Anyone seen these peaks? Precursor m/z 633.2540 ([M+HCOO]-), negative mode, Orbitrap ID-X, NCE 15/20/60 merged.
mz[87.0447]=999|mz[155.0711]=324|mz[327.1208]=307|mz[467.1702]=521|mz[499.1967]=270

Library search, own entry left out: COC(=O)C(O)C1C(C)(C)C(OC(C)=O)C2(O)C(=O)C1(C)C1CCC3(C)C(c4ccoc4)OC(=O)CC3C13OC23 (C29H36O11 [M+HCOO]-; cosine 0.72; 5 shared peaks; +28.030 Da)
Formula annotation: C31H40O11
Neutral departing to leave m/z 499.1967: C5H10O4
What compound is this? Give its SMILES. COC(=O)C(O)C1C(C)(C)C(OC(=O)C(C)C)C2(O)C(=O)C1(C)C1CCC3(C)C(c4ccoc4)OC(=O)CC3C13OC23
Which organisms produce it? Swietenia humilis, Swietenia macrophylla
